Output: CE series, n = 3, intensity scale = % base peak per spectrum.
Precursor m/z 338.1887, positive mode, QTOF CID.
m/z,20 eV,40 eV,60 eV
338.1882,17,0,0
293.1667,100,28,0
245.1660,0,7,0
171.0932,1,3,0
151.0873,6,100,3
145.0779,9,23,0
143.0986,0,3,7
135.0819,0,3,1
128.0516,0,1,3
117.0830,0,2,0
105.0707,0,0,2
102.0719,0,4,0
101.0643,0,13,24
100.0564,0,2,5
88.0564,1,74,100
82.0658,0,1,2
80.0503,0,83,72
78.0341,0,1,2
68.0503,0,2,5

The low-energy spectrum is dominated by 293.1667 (C16H22FN2O2+), the high-energy spectrum by 88.0564 (C4H7FN+).
{"adduct": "[M+H]+", "fragments": "293.1667 C16H22FN2O2+, 145.0779 C6H10FN2O+, 101.0643 C5H8FN+, 88.0564 C4H7FN+", "formula": "C17H24FN3O3", "smiles": "Cc1cccc(C)c1OCCNC(=O)CN1CC(F)CC1C(N)=O", "name": "(2S,4R)-1-({[2-(2,6-dimethylphenoxy)ethyl]carbamoyl}methyl)-4-fluoropyrrolidine-2-carboxamide"}
